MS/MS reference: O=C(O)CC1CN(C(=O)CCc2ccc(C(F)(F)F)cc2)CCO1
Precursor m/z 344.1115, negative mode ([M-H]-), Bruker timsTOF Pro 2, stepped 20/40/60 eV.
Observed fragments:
- major (above 30% of base peak): 145.027 [C7H4F3-], 217.048, 344.111 [C16H17F3NO4-]
- moderate (5-30%): 144.066 [C6H10NO3-], 153.052 [C9H7F2-], 173.057 [C9H8F3-], 260.091 [C12H13F3NO2-]
- minor (below 5%): 213.089
